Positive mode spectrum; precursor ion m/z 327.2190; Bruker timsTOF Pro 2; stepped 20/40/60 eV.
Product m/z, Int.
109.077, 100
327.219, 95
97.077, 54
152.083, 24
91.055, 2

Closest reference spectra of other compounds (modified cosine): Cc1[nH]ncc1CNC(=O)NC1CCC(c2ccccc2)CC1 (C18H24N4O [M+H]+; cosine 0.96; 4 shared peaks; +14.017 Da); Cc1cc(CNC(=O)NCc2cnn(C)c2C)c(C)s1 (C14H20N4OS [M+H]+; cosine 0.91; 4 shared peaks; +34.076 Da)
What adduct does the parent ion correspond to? [M+H]+
Candidate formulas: C19H26N4O (+3.3 ppm), C19H34S2 (+4.7 ppm), C14H32FN2O3P (-5.3 ppm); 19 CHNOPSFCl formulas within 10 ppm
Elemental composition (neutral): C19H26N4O
Give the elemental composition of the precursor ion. C19H27N4O+
Report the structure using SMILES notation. Cc1c(CNC(=O)NC2CCC(Cc3ccccc3)C2)cnn1C
